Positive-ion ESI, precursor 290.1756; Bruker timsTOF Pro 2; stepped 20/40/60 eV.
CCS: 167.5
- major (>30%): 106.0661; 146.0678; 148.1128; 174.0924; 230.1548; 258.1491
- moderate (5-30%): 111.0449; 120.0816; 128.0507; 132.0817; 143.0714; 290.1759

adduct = [M+H]+
formula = C17H23NO3
smiles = COC(=O)CCCCC(=O)N1CCC(C)c2ccccc21
name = methyl 6-(4-methyl-1,2,3,4-tetrahydroquinolin-1-yl)-6-oxohexanoate
